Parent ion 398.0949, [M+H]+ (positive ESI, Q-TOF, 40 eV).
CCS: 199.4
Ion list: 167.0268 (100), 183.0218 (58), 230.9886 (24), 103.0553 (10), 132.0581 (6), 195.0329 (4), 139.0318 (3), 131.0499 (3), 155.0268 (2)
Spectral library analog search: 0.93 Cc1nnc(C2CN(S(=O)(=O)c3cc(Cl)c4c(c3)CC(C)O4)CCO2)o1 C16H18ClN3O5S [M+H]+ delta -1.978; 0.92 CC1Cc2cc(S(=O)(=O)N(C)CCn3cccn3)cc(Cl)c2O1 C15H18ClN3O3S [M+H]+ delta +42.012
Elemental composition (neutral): C17H20ClN3O4S
Fragmentation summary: 230.9886 C9H8ClO3S+, 131.0499 C9H7O+, 103.0553 C8H7+
Contained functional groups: sulfonamide; benzene ring; aryl chloride
Best-matching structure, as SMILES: c1(Cl)cc(S(=O)(=O)Nc2nnc(CC3CCCC3)o2)cc2c1OC(C)C2
Common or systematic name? 7-chloro-N-[5-(cyclopentylmethyl)-1,3,4-oxadiazol-2-yl]-2-methyl-2,3-dihydro-1-benzofuran-5-sulfonamide
